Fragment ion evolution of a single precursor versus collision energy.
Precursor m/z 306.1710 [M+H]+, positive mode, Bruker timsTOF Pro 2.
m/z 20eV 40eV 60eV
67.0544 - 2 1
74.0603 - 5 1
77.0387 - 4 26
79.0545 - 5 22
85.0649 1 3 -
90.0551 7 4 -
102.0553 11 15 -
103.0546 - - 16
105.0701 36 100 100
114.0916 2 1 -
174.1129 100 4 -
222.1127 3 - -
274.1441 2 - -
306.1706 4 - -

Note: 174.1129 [C8H16NO3+] is the top peak at low CE, replaced by 105.0701 [C8H9+] once the energy is high.
1. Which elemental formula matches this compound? C17H23NO4
2. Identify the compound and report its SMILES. COC(=O)CN(C(=O)Cc1ccccc1C)C1CCOCC1
3. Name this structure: methyl 2-[2-(2-methylphenyl)-N-(oxan-4-yl)acetamido]acetate
